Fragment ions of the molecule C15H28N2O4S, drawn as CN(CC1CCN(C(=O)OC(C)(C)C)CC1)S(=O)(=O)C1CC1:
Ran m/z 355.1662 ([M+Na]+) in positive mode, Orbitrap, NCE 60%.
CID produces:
70.0647 999 C4H8N+
97.0102 162
98.0961 131 C6H12N+
133.0632 184
162.1023 977
